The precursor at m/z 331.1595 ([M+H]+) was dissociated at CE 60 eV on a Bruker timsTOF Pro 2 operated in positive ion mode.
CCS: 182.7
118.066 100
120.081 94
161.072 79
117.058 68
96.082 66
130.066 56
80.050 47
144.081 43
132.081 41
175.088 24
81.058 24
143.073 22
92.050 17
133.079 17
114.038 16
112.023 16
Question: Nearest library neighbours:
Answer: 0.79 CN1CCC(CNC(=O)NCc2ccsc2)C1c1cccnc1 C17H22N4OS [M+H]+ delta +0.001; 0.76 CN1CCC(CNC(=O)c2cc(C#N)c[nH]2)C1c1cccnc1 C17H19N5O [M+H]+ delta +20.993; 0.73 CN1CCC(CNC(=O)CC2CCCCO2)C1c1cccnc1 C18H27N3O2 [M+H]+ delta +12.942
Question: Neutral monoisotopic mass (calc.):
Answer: 330.1514
Question: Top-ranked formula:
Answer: C17H22N4OS
Question: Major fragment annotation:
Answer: 161.072 C9H9N2O+, 120.081 C8H10N+, 118.066 C8H8N+, 117.058 C8H7N+, 96.082 C6H10N+
Question: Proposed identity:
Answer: 3-{[(2R,3S)-1-methyl-2-(pyridin-3-yl)pyrrolidin-3-yl]methyl}-1-(4-methylthiophen-3-yl)urea
Question: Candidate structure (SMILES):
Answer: Cc1cscc1NC(=O)NCC1CCN(C)C1c1cccnc1
